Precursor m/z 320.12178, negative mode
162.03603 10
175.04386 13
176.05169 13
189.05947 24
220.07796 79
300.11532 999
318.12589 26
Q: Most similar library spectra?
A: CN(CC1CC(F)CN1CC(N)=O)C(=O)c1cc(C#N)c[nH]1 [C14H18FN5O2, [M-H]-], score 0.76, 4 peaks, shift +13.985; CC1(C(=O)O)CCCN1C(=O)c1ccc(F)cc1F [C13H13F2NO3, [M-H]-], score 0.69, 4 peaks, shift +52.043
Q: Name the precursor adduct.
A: [M-H]-
Q: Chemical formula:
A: C16H17F2N3O2
Q: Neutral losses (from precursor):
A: FH (hydrogen fluoride) to 300.11532
Q: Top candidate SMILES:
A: Cn1cc(NC(=O)C2(c3ccc(F)cc3F)CCOCC2)cn1
Q: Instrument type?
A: Orbitrap ID-X, MSn scans merged into one pseudo-MS2
Q: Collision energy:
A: merged NCE 15/20/40/60
